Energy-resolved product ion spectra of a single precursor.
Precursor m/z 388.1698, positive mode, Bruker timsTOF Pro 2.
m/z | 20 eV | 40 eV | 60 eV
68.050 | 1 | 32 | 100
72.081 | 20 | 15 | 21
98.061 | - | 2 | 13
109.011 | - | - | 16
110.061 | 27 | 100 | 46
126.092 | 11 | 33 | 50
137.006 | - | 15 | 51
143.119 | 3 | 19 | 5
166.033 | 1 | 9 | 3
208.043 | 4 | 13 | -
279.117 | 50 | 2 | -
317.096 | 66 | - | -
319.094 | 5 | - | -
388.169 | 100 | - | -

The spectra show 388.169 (C20H26N3O3S+) as the strongest signal at low energy, with 68.050 (C4H6N+) taking its place at high energy.
- By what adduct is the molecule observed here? [M+H]+
- Top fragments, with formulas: 317.096 C16H17N2O3S+, 279.117 C14H19N2O2S+, 208.043 C10H10NO2S+, 143.119 C7H15N2O+, 137.006 C7H5OS+, 126.092 C7H12NO+, 110.061 C6H8NO+, 109.011 C6H5S+
- Formula: C20H25N3O3S
- Molecular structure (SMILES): Cc1noc(C)c1CSc1ccccc1C(=O)NCCC(=O)N1CCCC1
